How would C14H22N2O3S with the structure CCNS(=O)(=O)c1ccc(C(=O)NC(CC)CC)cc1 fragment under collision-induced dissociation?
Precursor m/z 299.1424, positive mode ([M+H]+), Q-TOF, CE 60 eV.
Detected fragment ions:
74.0157 7
75.0235 36
77.0392 100
79.0546 14
79.9808 32
91.0554 11
92.0499 14
93.0349 11
93.0578 5
103.0184 58
103.0548 7
104.0262 23
105.0339 42
118.0662 3
120.0444 9
120.0810 11
121.0291 21
121.0526 19
136.0771 4
148.0763 32
CCS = 176.6
